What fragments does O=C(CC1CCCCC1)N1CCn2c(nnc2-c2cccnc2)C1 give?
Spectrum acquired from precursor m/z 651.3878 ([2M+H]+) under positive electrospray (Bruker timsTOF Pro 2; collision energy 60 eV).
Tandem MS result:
97.1007 | 3 / 159.0684 | 7 / 202.1089 | 52 / 326.1970 | 100
CCS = 262.5
